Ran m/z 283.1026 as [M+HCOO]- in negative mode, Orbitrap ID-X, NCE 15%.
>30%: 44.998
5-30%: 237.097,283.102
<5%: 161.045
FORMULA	C9H18O7
SMILES	CC(O)COC1OC(CO)C(O)C(O)C1O
